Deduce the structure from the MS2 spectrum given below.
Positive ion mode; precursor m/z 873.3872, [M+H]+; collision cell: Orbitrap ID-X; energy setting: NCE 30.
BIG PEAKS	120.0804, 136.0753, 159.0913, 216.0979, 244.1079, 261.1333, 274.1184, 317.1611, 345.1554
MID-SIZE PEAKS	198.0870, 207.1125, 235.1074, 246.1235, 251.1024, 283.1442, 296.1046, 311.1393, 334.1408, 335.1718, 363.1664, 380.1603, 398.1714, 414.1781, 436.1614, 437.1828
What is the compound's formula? C42H52N10O11
Can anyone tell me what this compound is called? Leucokinin VIII
Which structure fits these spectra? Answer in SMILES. CC(NC(=O)CN)C(=O)NC(CO)C(=O)NC(Cc1ccccc1)C(=O)NC(Cc1ccc(O)cc1)C(=O)NC(CO)C(=O)NC(Cc1c[nH]c2ccccc12)C(=O)NCC(N)=O
